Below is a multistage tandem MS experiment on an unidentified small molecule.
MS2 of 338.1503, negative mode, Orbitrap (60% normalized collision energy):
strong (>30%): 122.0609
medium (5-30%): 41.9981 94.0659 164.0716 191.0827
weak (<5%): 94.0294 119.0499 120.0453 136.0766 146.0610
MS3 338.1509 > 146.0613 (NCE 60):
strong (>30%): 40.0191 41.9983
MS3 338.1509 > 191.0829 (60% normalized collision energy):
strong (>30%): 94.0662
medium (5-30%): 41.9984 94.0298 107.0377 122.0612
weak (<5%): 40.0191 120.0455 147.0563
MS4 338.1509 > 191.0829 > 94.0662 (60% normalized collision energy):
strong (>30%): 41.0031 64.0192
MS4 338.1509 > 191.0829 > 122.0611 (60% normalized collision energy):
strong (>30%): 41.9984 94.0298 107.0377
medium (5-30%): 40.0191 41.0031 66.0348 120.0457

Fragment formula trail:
C19H20N3O3- -(C10H12N2O2)-> C9H8NO-
C19H20N3O3- -(C9H9NO)-> C10H11N2O2- -(C4H3NO2)-> C6H8N-
C19H20N3O3- -(C9H9NO)-> C10H11N2O2- -(C3H3NO)-> C7H8NO-
- What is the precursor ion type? [M-H]-
- Formula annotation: C19H21N3O3
- Deduced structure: CCc1cc(C(=O)N2CCN(C(=O)c3ccccc3)CC2)cc(=O)[nH]1
